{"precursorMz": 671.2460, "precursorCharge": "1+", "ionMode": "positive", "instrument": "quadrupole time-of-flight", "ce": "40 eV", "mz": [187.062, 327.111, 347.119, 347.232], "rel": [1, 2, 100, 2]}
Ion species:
[2M+Na]+
What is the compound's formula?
C16H18F2N2O3
